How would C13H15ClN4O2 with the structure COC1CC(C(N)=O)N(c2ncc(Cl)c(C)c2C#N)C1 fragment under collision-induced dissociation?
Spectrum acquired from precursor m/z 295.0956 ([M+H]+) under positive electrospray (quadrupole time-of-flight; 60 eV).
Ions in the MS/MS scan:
**5-30%** 67.0409 [C4H5N+]; 123.9964 [C6H3ClN+]; 128.0511; 129.0588; 143.0613; 151.0072 [C7H4ClN2+]; 181.0668; 182.0769; 189.0219 [C10H6ClN2+]; 190.0288
**30-100%** 155.0615; 156.0686; 176.0136; 182.0708; 183.0790; 191.0364; 218.0491 [C11H9ClN3+]
Collision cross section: 162.8
